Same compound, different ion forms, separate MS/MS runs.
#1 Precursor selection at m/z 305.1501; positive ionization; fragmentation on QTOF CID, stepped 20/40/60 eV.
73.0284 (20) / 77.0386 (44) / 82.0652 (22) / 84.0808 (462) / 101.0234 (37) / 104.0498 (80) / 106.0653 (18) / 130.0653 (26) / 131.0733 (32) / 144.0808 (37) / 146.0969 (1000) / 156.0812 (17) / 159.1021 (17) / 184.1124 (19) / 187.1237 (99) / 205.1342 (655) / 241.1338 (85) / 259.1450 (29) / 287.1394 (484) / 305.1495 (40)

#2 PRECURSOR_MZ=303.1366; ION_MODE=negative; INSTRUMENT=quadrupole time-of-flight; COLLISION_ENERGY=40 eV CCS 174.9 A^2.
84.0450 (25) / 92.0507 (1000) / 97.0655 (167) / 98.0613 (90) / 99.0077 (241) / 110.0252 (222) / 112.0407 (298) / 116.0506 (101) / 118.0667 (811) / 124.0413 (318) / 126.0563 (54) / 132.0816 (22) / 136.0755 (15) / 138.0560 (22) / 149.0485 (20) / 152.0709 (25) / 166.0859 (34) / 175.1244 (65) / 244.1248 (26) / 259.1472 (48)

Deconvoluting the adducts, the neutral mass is 304.1428 from 305.1501 as [M+H]+, 304.1439 from 303.1366 as [M-H]-.
Question: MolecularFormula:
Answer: C16H20N2O4
Question: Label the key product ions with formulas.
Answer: from the [M+H]+ precursor, 287.1394 C16H19N2O3+, 205.1342 C12H17N2O+, 187.1237 C12H15N2+, 146.0969 C10H12N+, 84.0808 C5H10N+
Question: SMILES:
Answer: CN(C(=O)CCC(=O)O)C1CCCN(c2ccccc2)C1=O
